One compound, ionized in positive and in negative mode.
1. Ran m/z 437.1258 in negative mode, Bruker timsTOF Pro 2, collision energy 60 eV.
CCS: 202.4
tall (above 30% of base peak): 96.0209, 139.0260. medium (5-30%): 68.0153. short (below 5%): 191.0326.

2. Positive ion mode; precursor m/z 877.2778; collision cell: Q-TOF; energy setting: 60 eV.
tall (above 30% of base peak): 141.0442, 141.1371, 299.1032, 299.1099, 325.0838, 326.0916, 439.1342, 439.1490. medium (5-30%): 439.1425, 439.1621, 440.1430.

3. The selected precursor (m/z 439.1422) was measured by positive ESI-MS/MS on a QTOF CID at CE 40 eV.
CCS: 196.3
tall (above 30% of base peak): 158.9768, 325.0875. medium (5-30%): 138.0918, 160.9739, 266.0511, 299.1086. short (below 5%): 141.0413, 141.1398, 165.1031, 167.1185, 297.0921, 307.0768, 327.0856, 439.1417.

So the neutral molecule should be 438.1331 from 437.1258 as [M-H]-, 438.1353 from 877.2778 as [2M+H]+, 438.1349 from 439.1422 as [M+H]+.
Formula: C19H24Cl2N6O2
Fragments: from the [M-H]- precursor, 139.0260 C4H3N4O2-; 96.0209 C3H2N3O-; 68.0153 C3H2NO-
Smiles: O=C(NCc1n[nH]c(=O)[nH]1)N1CCCC2(CCN(Cc3ccc(Cl)c(Cl)c3)C2)C1
